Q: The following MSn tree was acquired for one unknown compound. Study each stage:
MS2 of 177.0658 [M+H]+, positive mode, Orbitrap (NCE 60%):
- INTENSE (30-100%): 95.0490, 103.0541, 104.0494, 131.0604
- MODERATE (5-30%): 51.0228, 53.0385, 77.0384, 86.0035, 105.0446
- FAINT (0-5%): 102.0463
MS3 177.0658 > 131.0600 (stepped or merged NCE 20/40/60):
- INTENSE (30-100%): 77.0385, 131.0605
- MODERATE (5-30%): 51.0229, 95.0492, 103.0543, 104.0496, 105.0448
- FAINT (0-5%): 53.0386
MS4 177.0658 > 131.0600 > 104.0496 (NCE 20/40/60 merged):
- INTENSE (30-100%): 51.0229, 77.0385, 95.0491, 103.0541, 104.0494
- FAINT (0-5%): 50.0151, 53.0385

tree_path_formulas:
C9H9N2O2+ -(CH2O2)-> C8H7N2+ -(CHN)-> C7H6N+
FORMULA	C9H8N2O2
SMILES	c1cccc2cnn(CC(=O)O)c12
